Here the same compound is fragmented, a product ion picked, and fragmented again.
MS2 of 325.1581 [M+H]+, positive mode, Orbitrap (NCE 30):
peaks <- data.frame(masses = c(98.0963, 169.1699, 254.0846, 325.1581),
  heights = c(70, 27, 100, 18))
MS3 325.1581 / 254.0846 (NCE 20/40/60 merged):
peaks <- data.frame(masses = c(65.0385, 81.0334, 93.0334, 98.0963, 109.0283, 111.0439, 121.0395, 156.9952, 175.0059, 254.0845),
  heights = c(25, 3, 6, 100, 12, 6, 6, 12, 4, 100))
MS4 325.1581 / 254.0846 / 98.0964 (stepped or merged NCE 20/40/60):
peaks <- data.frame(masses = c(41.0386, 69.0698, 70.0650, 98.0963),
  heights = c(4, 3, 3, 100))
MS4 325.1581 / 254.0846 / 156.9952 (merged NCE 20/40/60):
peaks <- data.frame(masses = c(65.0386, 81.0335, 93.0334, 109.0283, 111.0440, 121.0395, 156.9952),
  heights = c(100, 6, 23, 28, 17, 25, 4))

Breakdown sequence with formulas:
C16H25N2O3S+, minus C4H9N gives C12H16NO3S+, minus C6H4O3S gives C6H12N+
C16H25N2O3S+, minus C4H9N gives C12H16NO3S+, minus C6H11N gives C6H5O3S+
{"formula": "C16H24N2O3S", "smiles": "N1(CC2CCN(S(=O)(=O)c3ccccc3O)CC2)CCCC1"}
